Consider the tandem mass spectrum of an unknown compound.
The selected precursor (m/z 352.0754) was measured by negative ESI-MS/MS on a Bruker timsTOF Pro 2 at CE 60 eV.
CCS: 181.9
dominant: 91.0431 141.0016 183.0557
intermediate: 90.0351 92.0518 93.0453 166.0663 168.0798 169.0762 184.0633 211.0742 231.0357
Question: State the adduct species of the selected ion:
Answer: [M-H]-
Question: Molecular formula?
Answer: C18H15N3O3S
Question: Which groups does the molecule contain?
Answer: amide, aniline nitrogen, sulfonamide, benzene ring, pyridine
Question: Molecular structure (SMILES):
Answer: O=C(Nc1ccncc1)c1cccc(NS(=O)(=O)c2ccccc2)c1
